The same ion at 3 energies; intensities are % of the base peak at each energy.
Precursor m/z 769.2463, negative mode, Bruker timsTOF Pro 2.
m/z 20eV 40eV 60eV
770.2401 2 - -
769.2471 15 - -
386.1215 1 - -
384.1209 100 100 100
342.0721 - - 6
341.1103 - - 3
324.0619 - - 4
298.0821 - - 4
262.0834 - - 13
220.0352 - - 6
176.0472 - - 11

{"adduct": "[2M-H]-", "formula": "C19H19N3O6", "name": "propan-2-yl 5-(1,3-dioxaindan-5-yl)-7-methyl-2,4-dioxo-1H,2H,3H,4H,5H,8H-pyrido[2,3-d]pyrimidine-6-carboxylate", "smiles": "CC1=C(C(=O)OC(C)C)C(c2ccc3c(c2)OCO3)c2c([nH]c(=O)[nH]c2=O)N1"}
